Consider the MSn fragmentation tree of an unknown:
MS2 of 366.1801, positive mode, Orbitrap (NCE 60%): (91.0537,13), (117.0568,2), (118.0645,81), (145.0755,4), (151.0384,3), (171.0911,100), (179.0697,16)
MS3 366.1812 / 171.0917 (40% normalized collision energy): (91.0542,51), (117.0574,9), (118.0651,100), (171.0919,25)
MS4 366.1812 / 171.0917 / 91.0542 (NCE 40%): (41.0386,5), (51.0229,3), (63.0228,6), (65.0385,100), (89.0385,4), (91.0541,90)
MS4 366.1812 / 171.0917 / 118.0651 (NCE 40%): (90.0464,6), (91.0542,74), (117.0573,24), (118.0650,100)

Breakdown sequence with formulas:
C21H24N3O3+, minus C10H13NO3 gives C11H11N2+, minus C4H4N2 gives C7H7+
C21H24N3O3+, minus C10H13NO3 gives C11H11N2+, minus C3H3N gives C8H8N+
Anyone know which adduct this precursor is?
[M+H]+
What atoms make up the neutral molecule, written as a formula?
C21H23N3O3
Structure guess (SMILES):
COC(=O)c1cc(CNC(C)c2ncc(-c3ccccc3)[nH]2)ccc1OC
